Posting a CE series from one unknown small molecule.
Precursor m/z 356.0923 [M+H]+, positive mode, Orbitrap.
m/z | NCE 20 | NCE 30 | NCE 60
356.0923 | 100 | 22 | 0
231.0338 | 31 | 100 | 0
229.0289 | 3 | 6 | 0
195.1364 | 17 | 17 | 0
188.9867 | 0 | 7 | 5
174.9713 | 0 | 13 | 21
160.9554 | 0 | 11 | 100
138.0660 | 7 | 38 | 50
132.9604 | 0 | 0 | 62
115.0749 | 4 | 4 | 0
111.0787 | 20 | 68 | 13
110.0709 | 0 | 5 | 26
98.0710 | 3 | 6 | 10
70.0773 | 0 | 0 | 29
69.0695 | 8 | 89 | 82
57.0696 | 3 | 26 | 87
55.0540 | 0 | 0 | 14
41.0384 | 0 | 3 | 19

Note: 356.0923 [C16H20Cl2N3O2+] is the top peak at low CE, replaced by 160.9554 [C6H3Cl2O+] once the energy is high.
Formula: C16H19Cl2N3O2
Smiles: Cc1nc(C)n(C(Oc2ccc(Cl)cc2Cl)C(=O)C(C)(C)C)n1
